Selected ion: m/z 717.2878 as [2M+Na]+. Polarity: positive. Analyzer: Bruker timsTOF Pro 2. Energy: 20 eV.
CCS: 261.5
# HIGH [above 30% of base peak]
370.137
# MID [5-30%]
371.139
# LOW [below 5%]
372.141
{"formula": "C17H21N3O5", "fragments": "370.137 C17H21N3NaO5+"}
